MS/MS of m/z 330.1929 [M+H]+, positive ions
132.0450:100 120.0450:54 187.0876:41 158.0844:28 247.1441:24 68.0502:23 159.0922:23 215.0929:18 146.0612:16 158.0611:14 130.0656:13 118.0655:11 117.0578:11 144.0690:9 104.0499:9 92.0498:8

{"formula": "C17H23N5O2", "fragments": "247.1441 C14H19N2O2+, 187.0876 C11H11N2O+, 158.0844 C10H10N2+, 132.0450 C8H6NO+, 120.0450 C7H6NO+", "smiles": "CC1CN(C(=O)c2ccc(NCc3cnnn3C)cc2)CC(C)O1", "instrument": "Bruker timsTOF Pro 2", "collision_energy": "40 eV", "ccs": "187.8"}
